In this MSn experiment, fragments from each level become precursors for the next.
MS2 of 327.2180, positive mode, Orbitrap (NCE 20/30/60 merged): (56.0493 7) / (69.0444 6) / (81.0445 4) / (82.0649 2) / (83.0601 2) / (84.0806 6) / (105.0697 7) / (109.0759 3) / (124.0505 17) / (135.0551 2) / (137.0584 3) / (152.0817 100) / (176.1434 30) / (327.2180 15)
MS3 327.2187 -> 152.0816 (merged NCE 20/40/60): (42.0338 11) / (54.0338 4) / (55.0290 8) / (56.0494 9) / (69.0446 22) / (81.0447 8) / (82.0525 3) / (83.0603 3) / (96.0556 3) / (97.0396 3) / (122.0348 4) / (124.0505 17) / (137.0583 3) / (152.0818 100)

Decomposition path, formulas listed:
C19H27N4O+ -(C12H17N)-> C7H10N3O+
Adduct	[M+H]+
Formula	C19H26N4O
Smiles	CCc1nn(C)cc1NC(=O)N1CCC(c2ccccc2C)CC1
